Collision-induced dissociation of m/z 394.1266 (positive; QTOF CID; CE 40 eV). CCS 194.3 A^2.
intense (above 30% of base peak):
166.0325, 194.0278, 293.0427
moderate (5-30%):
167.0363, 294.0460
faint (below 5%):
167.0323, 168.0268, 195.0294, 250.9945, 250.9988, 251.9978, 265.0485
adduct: [M+H]+
precursor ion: C18H24N3O3S2+
formula: C18H23N3O3S2
rdbe: 9
smiles: C=CCn1c(SCC(=O)N2CCOC(C)C2)nc2sc(C)c(C)c2c1=O
